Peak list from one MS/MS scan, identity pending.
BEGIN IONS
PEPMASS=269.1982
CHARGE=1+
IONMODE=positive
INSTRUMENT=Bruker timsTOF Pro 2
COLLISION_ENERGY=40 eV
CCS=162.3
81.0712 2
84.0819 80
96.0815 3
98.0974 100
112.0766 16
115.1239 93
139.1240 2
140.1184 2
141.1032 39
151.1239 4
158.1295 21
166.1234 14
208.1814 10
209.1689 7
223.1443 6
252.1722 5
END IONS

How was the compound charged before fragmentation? [M+H]+. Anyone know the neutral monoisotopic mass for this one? 268.1899. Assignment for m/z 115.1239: C6H15N2+. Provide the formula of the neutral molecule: C13H24N4O2. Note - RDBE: 4. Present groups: amide; secondary amine; urea; piperidine. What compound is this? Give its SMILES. NC(=O)NCC1CCCCN1C(=O)C1CCCNC1.
